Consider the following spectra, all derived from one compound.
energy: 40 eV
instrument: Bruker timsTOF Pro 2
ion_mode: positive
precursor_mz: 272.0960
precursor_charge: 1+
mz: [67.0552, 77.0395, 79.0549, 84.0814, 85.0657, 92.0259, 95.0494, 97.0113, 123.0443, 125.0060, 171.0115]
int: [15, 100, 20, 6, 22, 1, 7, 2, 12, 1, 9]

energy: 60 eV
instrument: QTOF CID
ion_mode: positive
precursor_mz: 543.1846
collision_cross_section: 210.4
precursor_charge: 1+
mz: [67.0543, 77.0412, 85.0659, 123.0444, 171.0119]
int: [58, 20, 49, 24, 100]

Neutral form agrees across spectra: 271.0887 from 272.0960 as [M+H]+; 271.0887 from 543.1846 as [2M+H]+.
FORMULA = C12H17NO4S
FRAGMENTS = from the [M+H]+ precursor, 171.0115 C7H7O3S+, 85.0657 C5H9O+, 79.0549 C6H7+, 77.0395 C6H5+, 67.0552 C5H7+
SMILES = COc1ccccc1S(=O)(=O)NC1CCCOC1
